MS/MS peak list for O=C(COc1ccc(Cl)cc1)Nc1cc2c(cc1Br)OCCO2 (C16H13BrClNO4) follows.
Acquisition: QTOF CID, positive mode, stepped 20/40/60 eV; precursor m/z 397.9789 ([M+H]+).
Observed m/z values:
Intense (above 30% of base peak): [164.071 [C9H10NO2+], 319.061 [C16H14ClNO4+], 192.066 [C10H10NO3+]]
Moderate (5-30%): [136.041, 151.063 [C8H9NO2+], 397.976 [C16H14BrClNO4+], 113.016 [C6H6Cl+]]
CCS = 184.2
